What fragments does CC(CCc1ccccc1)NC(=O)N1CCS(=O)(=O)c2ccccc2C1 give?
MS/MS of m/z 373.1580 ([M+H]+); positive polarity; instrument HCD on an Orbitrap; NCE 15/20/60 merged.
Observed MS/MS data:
Abundant, > 30 %	198.0583 [C9H12NO2S+]
Less abundant, 5–30 %	44.0495 [C2H6N+] / 91.0541 [C7H7+] / 169.0317 [C8H9O2S+]
Low abundance, ≤ 5 %	109.0647
